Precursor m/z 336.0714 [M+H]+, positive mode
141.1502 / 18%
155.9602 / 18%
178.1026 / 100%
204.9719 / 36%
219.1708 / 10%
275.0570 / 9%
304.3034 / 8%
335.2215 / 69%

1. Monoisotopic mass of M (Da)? 335.0639
2. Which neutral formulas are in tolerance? C8H14Cl2F3N7 (+0.4 ppm), C13H15F2NO5S (+0.7 ppm), C13H19Cl2N3OS (+4.6 ppm), C9H23ClN3O2PS2 (-5.0 ppm), C10H15FN5O3PS (+7.2 ppm); 84 CHNOPSFCl formulas within 10 ppm
3. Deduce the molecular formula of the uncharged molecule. C13H15F2NO5S
4. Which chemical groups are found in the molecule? carboxylic acid, sulfonamide, benzene ring, morpholine, aryl fluoride
5. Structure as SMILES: Cc1cc(S(=O)(=O)N2CCOCC2CC(=O)O)c(F)cc1F
6. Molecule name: 2-[4-(2,4-difluoro-5-methylbenzenesulfonyl)morpholin-3-yl]acetic acid
7. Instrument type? Bruker timsTOF Pro 2
8. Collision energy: 20 eV
9. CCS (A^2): 175.7
